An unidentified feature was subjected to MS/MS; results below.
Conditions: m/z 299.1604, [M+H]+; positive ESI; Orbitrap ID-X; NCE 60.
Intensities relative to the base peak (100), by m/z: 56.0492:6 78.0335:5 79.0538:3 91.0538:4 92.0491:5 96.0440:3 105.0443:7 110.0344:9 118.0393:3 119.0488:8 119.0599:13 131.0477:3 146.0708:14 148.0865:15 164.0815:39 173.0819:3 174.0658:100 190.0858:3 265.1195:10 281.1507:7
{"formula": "C15H18N6O", "smiles": "c12cc(C(=O)Nc3cc(C(C)C)[nH]n3)cnc1n(C)nc2C"}
